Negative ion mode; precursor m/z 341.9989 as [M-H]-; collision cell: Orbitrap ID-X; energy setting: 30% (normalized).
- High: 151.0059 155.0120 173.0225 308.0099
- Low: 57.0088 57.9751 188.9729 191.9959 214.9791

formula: C12H11Cl2N5OS
groups: amide, aniline nitrogen, benzene ring, pyrazole, aryl chloride
smiles: Cn1cc(Cl)c(C(=O)NNC(=S)Nc2cccc(Cl)c2)n1
